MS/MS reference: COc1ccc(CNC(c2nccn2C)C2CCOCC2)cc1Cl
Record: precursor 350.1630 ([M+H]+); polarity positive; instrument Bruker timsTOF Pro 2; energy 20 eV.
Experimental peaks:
83.0615[11] = C4H7N2+; 149.1080[9] = C9H13N2+; 155.0263[11] = C8H8ClO+; 161.1079[3] = C10H13N2+; 179.1184[100] = C10H15N2O+; 268.1105[7] = C14H19ClNO2+; 350.1632[12] = C18H25ClN3O2+
Ion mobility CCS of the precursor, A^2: 179.2
